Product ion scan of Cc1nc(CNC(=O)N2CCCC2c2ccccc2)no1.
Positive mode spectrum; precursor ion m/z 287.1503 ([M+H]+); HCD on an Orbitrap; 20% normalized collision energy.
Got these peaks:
174.091,100 C11H12NO+; 114.066,64 C4H8N3O+; 131.085,40 C10H11+; 105.033,24; 287.150,8 C15H19N4O2+; 192.102,3; 146.096,3 C10H12N+; 148.112,2 C10H14N+
